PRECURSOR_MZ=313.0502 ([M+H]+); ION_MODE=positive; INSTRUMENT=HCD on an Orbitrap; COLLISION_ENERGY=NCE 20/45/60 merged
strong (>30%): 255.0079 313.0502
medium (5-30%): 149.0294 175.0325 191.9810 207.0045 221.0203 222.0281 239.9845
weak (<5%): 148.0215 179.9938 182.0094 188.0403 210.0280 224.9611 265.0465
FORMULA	C13H16N2OS3
SMILES	CSc1nc(SC)c2c3c(sc2n1)COC(C)(C)C3
